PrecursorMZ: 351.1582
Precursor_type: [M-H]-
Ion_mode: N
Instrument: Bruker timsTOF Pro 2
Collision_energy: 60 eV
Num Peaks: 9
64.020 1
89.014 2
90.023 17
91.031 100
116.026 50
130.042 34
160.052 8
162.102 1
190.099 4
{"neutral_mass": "352.1648", "precursor_ion": "C18H19N6O2-", "formula": "C18H20N6O2", "rdbe": "12", "smiles": "N#Cc1c[nH]c(C(=O)N2CCOC(c3ccnc(N4CCCC4)n3)C2)c1"}
